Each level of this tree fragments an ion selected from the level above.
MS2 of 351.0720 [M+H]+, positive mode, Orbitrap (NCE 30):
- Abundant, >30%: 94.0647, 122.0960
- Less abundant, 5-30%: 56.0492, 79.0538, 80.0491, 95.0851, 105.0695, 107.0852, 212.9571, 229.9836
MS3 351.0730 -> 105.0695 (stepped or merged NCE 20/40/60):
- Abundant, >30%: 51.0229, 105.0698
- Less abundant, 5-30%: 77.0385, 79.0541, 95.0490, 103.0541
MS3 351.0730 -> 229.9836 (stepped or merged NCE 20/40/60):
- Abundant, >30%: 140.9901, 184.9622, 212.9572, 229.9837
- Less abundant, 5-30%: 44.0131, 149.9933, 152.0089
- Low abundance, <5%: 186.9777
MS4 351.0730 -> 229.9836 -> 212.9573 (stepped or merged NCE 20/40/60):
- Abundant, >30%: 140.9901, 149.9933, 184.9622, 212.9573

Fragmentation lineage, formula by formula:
C17H17ClFN2OS+ -(C9H8ClFN2OS)-> C8H9+
C17H17ClFN2OS+ -(C8H11N)-> C9H6ClFNOS+ -(H3N)-> C9H3ClFOS+
Give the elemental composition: C17H16ClFN2OS
Suggested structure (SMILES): O=C(NN=CC1CC2CCC1C2)c1sc2cc(F)ccc2c1Cl
